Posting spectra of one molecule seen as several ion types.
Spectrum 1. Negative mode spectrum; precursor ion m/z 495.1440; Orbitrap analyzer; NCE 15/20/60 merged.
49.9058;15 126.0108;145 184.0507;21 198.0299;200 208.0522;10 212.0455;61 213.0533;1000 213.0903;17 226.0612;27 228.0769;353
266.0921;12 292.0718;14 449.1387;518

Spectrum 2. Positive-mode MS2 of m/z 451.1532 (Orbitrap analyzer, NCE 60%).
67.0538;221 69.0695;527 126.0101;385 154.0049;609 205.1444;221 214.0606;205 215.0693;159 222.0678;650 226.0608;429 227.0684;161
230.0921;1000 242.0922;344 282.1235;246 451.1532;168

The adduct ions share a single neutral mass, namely 450.1458 from 495.1440 as [M+HCOO]-, 450.1459 from 451.1532 as [M+H]+.
formula: C24H23ClN4O3
fragments: from the [M+HCOO]- precursor, 449.1387 C24H22ClN4O3-; 228.0769 C12H10N3O2-; 212.0455 C11H6N3O2-
name: N-(3-CHLOROPHENYL)-1-(3-CYANO-6,7-DIMETHOXYQUINOLIN-4-YL)PIPERIDINE-4-CARBOXAMIDE
smiles: COc1cc2ncc(C#N)c(N3CCC(C(=O)Nc4cccc(Cl)c4)CC3)c2cc1OC
